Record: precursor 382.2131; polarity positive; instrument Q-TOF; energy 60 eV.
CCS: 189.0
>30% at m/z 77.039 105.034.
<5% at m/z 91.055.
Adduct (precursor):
[M+H]+
Monoisotopic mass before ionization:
381.2052
Possible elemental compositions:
C22H27N3O3 (+1.5 ppm), C12H25F2N9O3 (+2.6 ppm), C19H34ClF2NS (-2.7 ppm), C16H28N7O2P (+4.2 ppm); 51 CHNOPSFCl formulas within 10 ppm
Proposed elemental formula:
C22H27N3O3
Identify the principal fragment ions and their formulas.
105.034 C7H5O+; 77.039 C6H5+
Neutral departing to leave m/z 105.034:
C15H23N3O2
Propose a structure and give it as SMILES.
CC(C)c1cc(C(=O)N(C)C2CCN(C(=O)c3ccccc3)CC2)cc(O)n1
